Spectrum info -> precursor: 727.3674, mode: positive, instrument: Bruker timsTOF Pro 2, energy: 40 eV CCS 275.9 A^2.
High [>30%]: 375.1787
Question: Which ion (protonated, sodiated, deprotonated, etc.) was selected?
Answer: [2M+Na]+
Question: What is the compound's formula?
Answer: C20H24N4O2
Question: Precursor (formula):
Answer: C40H48N8NaO4+
Question: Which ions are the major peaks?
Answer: 375.1787 C20H24N4NaO2+
